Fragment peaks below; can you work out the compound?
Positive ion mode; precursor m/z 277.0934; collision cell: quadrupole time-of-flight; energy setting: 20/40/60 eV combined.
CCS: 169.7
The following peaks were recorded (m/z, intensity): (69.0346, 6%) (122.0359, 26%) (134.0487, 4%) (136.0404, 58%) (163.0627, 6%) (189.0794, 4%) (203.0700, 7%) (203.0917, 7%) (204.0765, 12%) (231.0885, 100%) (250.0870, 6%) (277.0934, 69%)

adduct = [M+H]+
neutral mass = 276.0859
formula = C12H12N4O4
rdbe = 9
groups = carboxylic acid; amide; pyrazole
smiles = c1nn(CC(=O)O)cc1NC(=O)c1cc(C2CC2)on1
name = 2-[4-(5-cyclopropyl-1,2-oxazole-3-amido)-1H-pyrazol-1-yl]acetic acid
